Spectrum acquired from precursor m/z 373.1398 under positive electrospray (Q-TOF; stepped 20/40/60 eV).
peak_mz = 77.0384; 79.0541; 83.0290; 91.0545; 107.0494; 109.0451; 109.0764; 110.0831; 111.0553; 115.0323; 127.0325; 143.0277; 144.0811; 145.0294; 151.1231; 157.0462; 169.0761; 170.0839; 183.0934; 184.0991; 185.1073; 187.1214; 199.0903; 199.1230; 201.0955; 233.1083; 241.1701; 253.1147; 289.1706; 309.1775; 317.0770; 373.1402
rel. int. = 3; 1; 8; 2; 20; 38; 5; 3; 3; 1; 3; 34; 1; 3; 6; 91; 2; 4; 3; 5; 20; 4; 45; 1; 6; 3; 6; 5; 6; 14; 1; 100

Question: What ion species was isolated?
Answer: [M+H]+
Question: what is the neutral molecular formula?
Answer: C17H22F2N2O3S
Question: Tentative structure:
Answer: CCCCn1c(S(=O)(=O)Cc2cccc(OC(F)F)c2)nc(C)c1C
